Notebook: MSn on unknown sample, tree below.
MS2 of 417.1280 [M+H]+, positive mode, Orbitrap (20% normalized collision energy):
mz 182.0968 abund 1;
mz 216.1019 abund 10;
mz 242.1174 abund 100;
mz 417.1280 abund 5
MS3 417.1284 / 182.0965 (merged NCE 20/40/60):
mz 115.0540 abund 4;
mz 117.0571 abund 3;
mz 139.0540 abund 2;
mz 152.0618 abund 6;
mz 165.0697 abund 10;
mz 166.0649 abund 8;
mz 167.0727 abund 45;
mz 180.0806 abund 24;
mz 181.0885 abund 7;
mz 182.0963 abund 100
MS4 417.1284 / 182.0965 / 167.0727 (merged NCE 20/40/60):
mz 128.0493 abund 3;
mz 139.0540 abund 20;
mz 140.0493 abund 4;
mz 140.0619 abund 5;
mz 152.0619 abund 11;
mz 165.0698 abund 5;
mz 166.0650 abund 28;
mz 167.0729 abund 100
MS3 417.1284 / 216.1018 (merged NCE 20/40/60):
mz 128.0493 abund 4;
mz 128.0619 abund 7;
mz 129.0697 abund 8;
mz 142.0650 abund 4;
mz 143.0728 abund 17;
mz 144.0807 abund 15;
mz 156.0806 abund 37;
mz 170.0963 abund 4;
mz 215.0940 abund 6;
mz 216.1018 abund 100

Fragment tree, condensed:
C21H22FN2O4S+, minus C8H10FNO4S gives C13H12N+, minus CH3 gives C12H9N+
C21H22FN2O4S+, minus C8H8FNO2S gives C13H14NO2+
Chemical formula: C21H21FN2O4S. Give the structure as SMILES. O=C(O)CCn1c2c(c3ccccc31)CC(NS(=O)(=O)c1ccc(F)cc1)CC2. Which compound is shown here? Ramatroban.
